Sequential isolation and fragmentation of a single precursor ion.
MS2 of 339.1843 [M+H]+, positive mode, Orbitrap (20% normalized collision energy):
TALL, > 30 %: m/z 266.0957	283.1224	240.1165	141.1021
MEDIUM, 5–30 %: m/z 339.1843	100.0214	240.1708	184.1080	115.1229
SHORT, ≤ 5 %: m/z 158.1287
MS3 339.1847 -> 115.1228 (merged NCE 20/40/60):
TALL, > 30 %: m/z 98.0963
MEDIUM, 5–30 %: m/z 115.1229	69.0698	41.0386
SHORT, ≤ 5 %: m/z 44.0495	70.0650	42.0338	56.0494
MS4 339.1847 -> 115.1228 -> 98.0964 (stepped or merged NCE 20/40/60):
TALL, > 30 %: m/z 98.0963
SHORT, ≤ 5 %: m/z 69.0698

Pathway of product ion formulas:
C16H27N4O2S+ -(C10H12N2O2S)-> C6H15N2+ -(H3N)-> C6H12N+
1. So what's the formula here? C16H26N4O2S
2. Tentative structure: CC(C)(C)NC(=O)N1CCC(CNC(=O)Nc2cccs2)CC1
